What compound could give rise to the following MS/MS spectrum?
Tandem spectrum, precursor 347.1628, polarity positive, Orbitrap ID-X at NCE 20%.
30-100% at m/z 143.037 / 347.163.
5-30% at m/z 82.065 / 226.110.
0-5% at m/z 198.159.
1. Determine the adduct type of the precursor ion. [M+H]+
2. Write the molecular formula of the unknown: C18H23ClN4O
3. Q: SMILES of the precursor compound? c1(Cl)c(CN2CCC(NC(=O)c3ccccc3)CC2)nn(C)c1C
